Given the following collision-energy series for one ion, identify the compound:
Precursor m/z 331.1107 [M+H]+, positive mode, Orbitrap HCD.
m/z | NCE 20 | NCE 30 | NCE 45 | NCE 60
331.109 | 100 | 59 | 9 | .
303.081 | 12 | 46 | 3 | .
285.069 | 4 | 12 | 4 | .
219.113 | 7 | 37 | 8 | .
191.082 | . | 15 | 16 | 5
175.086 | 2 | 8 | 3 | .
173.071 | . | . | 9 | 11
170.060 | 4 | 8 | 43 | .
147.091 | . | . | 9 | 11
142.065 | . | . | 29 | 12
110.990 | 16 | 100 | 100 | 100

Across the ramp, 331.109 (C17H19N2O3S+) is the base peak at the low end and 110.990 (C5H3OS+) at the high end.
FRAGMENTS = 303.081 C15H15N2O3S+, 285.069 C15H13N2O2S+, 219.113 C12H15N2O2+, 191.082 C10H11N2O2+, 173.071 C10H9N2O+, 170.060 C11H8NO+, 147.091 C9H11N2+, 142.065 C10H8N+
FORMULA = C17H18N2O3S
SMILES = C(=O)(Nc1ccc2c(c1)CCCN2C(=O)c1cccs1)OCC
